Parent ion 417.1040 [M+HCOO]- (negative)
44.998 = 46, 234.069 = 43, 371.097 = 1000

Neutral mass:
372.1056
Assigned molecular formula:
C18H17FN4O2S
Assign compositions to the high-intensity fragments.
371.097 C18H16FN4O2S-
Please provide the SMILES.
O=C(Nc1ccc(F)cc1)N1CCC(c2nnc(-c3ccco3)s2)CC1
Instrument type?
Orbitrap ID-X
Collision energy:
NCE 15%
